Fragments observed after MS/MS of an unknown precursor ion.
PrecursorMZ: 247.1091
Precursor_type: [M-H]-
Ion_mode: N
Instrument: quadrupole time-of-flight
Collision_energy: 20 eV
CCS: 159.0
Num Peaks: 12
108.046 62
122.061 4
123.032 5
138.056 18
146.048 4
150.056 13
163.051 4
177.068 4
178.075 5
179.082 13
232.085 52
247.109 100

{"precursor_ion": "C13H15N2O3-", "neutral_losses": "CH3 (a methyl radical) to 232.085", "formula": "C13H16N2O3", "smiles": "Cc1cc(O)nc(C(=O)N2CC(O)(C3CC3)C2)c1"}
